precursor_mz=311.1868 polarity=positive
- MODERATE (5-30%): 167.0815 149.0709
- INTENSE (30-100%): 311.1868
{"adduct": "[M+H]+", "candidate_formulas": "C18H22N4O (+0.5 ppm), C8H20F2N10O (+1.8 ppm), C15H23FN4O2 (-3.2 ppm), C13H22F4N4 (+4.7 ppm); 11 CHNOPSFCl formulas within 5 ppm", "formula": "C18H22N4O", "precursor_ion": "C18H23N4O+", "smiles": "Cn1nc(C(=O)N2CCC(c3ccccn3)CC2)cc1C1CC1", "instrument": "Orbitrap ID-X", "collision_energy": "20% (normalized)"}
